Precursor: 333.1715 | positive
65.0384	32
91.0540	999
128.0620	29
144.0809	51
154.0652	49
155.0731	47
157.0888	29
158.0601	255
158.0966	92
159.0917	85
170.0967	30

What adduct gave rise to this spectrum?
[M+H]+
Proposed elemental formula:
C20H20N4O
Product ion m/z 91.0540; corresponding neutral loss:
C13H14N4O
Give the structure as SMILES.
c1cccc(CNC(=O)c2nnn(-c3ccc(C)cc3)c2C2CC2)c1
Instrument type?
Orbitrap ID-X
Energy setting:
NCE 60
